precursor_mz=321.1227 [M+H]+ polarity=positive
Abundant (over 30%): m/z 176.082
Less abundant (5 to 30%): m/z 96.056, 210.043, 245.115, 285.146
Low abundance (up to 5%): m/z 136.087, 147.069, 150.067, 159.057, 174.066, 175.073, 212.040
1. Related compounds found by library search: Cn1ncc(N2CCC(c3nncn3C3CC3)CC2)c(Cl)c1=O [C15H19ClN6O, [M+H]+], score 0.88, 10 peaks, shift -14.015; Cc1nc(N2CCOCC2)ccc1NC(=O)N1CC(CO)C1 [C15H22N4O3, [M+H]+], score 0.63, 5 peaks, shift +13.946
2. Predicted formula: C14H17ClN6O
3. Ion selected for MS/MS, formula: C14H18ClN6O+
4. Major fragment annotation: 285.146 C14H17N6O+, 245.115 C11H13N6O+, 210.043 C9H9ClN3O+, 176.082 C9H10N3O+, 96.056 C4H6N3+
5. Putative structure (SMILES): O=c1[nH]ncc(N2CCC(c3nncn3C3CC3)CC2)c1Cl
6. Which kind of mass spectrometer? Bruker timsTOF Pro 2
7. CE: 40 eV
8. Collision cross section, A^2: 172.3
